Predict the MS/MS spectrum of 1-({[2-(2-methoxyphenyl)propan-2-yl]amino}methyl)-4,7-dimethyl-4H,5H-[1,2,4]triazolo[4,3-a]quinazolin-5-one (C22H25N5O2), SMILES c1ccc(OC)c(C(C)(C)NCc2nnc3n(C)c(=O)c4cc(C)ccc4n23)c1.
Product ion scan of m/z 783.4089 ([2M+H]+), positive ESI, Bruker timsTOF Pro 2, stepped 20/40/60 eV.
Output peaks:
244.1194: 1.00 | 149.0966: 0.38 | 392.2087: 0.38 | 227.0924: 0.24 | 121.0653: 0.06 | 215.0942: 0.06
